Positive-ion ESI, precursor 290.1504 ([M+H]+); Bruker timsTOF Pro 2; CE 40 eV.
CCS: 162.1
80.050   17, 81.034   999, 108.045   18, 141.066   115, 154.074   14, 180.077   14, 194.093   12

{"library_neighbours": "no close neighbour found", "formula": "C15H19N3O3", "fragments": "141.066 C6H9N2O2+; 81.034 C5H5O+", "groups": "tertiary amine, furan, pyrimidine", "smiles": "C1CC1N(Cc1ccco1)Cc1cc(=O)n(C)c(=O)n1C", "name": "6-({cyclopropyl[(furan-2-yl)methyl]amino}methyl)-1,3-dimethyl-1,2,3,4-tetrahydropyrimidine-2,4-dione"}
